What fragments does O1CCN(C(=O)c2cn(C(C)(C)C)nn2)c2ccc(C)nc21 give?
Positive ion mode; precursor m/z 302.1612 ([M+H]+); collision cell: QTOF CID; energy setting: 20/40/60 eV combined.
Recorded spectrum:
- x:80.0504; y:8
- x:92.0505; y:7
- x:96.0200; y:24
- x:133.0768; y:8
- x:135.0564; y:12
- x:149.0717; y:8
- x:151.0873; y:83
- x:163.0874; y:6
- x:190.0984; y:7
- x:218.0931; y:13
- x:246.0992; y:65
- x:302.1620; y:100
CCS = 175.2
